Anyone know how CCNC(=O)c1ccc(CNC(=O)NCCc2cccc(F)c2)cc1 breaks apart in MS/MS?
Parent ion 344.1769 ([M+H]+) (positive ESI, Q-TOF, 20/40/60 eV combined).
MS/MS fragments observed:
77.039 (114) <C6H5+> | 89.039 (74) <C7H5+> | 91.055 (361) <C7H7+> | 103.055 (293)
106.066 (290) | 107.050 (54) | 117.071 (67) | 118.042 (51)
119.073 (111) <C8H9N+> | 123.061 (876) <C8H8F+> | 134.061 (56) | 134.097 (928)
140.088 (999) <C8H11FN+> | 145.065 (69) <C10H9O+> | 150.092 (79) | 160.041 (174) <C9H6NO2+>
162.092 (447) | 205.098 (556) <C11H13N2O2+> | 299.120 (82) <C17H16FN2O2+> | 344.178 (545) <C19H23FN3O2+>
